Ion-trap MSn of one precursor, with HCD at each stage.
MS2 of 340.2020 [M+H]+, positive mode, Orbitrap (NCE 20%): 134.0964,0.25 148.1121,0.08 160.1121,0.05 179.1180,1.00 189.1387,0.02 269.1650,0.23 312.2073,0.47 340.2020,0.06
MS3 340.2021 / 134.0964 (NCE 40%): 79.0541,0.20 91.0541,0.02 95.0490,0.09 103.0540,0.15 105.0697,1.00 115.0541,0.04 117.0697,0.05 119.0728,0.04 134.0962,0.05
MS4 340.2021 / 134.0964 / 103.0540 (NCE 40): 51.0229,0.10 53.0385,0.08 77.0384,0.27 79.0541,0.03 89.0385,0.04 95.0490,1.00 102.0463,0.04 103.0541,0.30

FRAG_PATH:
C20H26N3O2+, minus C11H14N2O2 gives C9H12N+, minus CH5N gives C8H7+
Question: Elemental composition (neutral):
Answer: C20H25N3O2
Question: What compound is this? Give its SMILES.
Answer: O=C1NCCCN(Cc2noc3c2CCCC3)C1Cc1ccccc1
